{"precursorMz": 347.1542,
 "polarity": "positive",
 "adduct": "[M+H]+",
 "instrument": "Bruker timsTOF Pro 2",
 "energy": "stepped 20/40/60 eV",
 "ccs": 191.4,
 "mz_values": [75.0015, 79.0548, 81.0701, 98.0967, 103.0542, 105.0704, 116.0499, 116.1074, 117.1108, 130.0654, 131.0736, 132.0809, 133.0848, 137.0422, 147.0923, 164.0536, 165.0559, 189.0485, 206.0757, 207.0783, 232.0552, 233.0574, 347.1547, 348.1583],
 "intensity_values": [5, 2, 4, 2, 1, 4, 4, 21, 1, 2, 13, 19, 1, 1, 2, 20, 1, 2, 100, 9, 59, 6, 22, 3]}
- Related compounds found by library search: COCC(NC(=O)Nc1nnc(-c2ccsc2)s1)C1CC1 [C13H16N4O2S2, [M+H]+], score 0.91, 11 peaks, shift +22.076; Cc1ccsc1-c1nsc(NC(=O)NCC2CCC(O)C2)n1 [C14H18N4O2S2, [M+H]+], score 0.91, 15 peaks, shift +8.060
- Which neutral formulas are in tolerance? C17H22N4O2S (+1.7 ppm), C17H27FO2S2 (+9.5 ppm), C14H23F5N2S (-9.5 ppm); 70 CHNOPSFCl formulas within 10 ppm
- What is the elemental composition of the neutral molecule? C17H22N4O2S
- SMILES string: Cc1cc(C)cc(-c2nnc(NC(=O)NCC3CCC(O)C3)s2)c1
